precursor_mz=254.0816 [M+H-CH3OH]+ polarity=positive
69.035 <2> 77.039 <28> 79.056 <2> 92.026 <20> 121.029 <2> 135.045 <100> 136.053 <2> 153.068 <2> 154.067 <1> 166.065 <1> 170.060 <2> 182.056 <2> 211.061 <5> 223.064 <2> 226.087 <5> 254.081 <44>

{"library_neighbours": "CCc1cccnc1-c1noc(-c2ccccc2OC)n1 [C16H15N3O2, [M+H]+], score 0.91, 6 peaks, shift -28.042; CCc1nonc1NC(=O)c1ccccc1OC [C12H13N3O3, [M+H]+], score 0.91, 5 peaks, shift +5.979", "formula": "C16H15NO4", "smiles": "COC(=O)c1cccc(NC(=O)c2ccccc2OC)c1", "name": "methyl 3-(2-methoxybenzamido)benzoate", "instrument": "Bruker timsTOF Pro 2", "collision_energy": "stepped 20/40/60 eV", "ccs": "156.3"}
